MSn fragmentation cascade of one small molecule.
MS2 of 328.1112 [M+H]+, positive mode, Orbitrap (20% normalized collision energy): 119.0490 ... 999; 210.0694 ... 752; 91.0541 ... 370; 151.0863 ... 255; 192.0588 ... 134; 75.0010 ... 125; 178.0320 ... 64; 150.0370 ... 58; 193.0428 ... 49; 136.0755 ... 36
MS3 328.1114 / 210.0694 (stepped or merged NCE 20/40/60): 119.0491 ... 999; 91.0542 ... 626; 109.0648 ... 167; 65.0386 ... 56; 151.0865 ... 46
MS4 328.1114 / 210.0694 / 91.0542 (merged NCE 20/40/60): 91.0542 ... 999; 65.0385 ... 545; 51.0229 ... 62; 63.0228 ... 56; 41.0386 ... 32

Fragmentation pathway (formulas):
C17H18N3O2S+, minus C8H6O gives C9H12N3OS+, minus C2H5N3OS gives C7H7+
{"formula": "C17H17N3O2S", "smiles": "Cc1cccc(C(=O)NC(=S)NNC(=O)Cc2ccccc2)c1"}
